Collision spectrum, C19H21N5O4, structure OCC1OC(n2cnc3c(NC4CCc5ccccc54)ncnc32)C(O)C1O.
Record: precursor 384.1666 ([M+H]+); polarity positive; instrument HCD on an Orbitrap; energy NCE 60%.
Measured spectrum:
136.0620/100 | 117.0700/20 | 161.0839/19 | 188.0951/7
